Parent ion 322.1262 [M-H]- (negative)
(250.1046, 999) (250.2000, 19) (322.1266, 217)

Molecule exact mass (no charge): 323.1333
Which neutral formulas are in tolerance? C17H19F2NO3 (+0.5 ppm), C10H19F2N7OS (-1.6 ppm), C14H20F3NO4 (-3.0 ppm), C11H21F4NO5 (-6.5 ppm); 38 CHNOPSFCl formulas within 10 ppm
Provide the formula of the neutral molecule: C17H19F2NO3
Inferred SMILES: O=C(O)CCN(Cc1ccc(F)c(F)c1)C(=O)C1C2CCCC21
MS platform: Bruker timsTOF Pro 2
Collision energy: 20 eV
CCS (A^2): 180.0
